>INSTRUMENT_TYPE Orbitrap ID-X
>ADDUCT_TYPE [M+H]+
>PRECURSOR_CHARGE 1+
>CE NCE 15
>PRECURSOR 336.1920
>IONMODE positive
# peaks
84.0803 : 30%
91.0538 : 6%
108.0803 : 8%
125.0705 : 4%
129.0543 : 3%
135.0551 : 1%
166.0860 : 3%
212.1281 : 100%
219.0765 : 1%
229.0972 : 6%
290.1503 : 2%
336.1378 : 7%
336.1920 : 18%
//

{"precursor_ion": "C17H26N3O4+", "fragments": "212.1281 C11H18NO3+; 108.0803 C7H10N+; 84.0803 C5H10N+", "formula": "C17H25N3O4", "groups": "ester; amide; piperidine; pyrimidine", "smiles": "CCOC(=O)CCC(=O)N1CCCC(Oc2nc(C)cc(C)n2)C1"}
